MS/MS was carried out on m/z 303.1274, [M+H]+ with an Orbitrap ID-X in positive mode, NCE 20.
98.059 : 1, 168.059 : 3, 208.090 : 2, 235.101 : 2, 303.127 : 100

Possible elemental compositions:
C15H18N4OS (0.0 ppm), C13H20FN2O3P (+1.9 ppm), C12H25ClFO3P (-4.2 ppm); 19 CHNOPSFCl formulas within 5 ppm
Formula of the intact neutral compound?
C15H18N4OS
Calc. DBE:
9
Molecular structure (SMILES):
n1c(N2CC(COc3cccnc3)C2)cc(C)nc1SC
